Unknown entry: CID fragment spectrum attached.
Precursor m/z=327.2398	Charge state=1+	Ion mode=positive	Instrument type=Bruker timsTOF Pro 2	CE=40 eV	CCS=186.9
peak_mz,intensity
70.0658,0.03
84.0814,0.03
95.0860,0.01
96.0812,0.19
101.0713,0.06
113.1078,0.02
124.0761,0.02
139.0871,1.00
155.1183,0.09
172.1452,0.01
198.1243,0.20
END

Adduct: [M+H]+
Precursor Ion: C16H31N4O3+
Formula: C16H30N4O3
Smiles: CNC(=O)CN1CCC(NC(=O)NC2CCOC(C)(C)C2)CC1
